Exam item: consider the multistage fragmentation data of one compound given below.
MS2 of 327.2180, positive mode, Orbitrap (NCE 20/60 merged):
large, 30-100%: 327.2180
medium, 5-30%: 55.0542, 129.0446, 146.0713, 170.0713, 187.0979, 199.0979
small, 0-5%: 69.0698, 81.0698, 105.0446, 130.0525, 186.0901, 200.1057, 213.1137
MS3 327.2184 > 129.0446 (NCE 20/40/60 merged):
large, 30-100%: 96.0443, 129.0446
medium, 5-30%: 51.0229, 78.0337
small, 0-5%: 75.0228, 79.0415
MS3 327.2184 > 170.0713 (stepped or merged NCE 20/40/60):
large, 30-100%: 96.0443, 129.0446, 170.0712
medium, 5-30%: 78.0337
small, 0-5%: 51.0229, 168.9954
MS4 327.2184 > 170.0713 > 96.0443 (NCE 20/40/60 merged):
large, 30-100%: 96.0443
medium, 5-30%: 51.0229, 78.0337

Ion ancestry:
C19H27N4O+ -(C11H22N2O)-> C8H5N2+
C19H27N4O+ -(C9H19NO)-> C10H8N3+
adduct	[M+H]+
formula	C19H26N4O
smiles	Cc1nc(NCCC2CC(C)OC(C)C2)cc(-c2ccccn2)n1
